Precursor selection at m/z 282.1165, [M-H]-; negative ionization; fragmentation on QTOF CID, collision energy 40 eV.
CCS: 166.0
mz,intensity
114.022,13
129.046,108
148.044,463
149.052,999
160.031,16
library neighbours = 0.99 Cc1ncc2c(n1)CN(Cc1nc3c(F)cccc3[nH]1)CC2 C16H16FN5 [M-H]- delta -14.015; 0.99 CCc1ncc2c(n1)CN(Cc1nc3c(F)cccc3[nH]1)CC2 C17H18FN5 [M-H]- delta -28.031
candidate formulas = C9H22ClN5OS (+1.5 ppm), C15H14FN5 (+1.6 ppm), C14H19ClFN3 (-4.9 ppm), C11H22FNO4S (-5.6 ppm); 21 CHNOPSFCl formulas within 10 ppm
formula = C15H14FN5
precursor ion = C15H13FN5-
fragments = 149.052 C8H6FN2-, 148.044 C8H5FN2-, 129.046 C8H5N2-
groups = tertiary amine, benzene ring, imidazole, pyrimidine, aryl fluoride
smiles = Fc1cccc2[nH]c(CN3CCc4cncnc4C3)nc12
name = 4-fluoro-2-({5H,6H,7H,8H-pyrido[3,4-d]pyrimidin-7-yl}methyl)-1H-1,3-benzodiazole
